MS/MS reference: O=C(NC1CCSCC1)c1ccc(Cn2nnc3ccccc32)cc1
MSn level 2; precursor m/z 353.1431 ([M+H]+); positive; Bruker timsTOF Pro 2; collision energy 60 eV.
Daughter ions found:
<peak_list>
  <Peak mz="85.0116" intensity="82"/>
  <Peak mz="89.0397" intensity="90"/>
  <Peak mz="90.0475" intensity="281"/>
  <Peak mz="91.0549" intensity="208"/>
  <Peak mz="99.0272" intensity="170"/>
  <Peak mz="106.0663" intensity="249"/>
  <Peak mz="115.0551" intensity="49"/>
  <Peak mz="116.0526" intensity="65"/>
  <Peak mz="117.0707" intensity="51"/>
  <Peak mz="118.0421" intensity="359"/>
  <Peak mz="119.0862" intensity="58"/>
  <Peak mz="127.0549" intensity="52"/>
  <Peak mz="128.0627" intensity="174"/>
  <Peak mz="129.0703" intensity="118"/>
  <Peak mz="141.0709" intensity="54"/>
  <Peak mz="142.0784" intensity="54"/>
  <Peak mz="155.0861" intensity="49"/>
  <Peak mz="156.0814" intensity="1000"/>
  <Peak mz="161.0428" intensity="44"/>
  <Peak mz="179.0741" intensity="92"/>
</peak_list>
CCS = 198.8
